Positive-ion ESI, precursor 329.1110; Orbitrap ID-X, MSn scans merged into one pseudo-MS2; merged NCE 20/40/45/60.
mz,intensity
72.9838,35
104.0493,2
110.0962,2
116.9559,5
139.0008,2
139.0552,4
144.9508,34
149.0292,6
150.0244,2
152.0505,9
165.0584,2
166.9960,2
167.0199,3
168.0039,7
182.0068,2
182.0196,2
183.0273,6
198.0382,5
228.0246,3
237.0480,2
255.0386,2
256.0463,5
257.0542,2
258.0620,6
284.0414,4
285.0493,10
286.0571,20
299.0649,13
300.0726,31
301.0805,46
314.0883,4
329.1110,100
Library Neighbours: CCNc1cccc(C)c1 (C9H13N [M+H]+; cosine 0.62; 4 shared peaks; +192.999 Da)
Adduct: [M+H]+
Formula: C18H17FN2OS
Fragments: 301.0805 C16H14FN2OS+, 300.0726 C16H13FN2OS+, 299.0649 C16H12FN2OS+, 286.0571 C15H11FN2OS+, 285.0493 C15H10FN2OS+
Smiles: CCn1c(-c2ccc(OC)c(F)c2)csc1=Nc1ccccc1
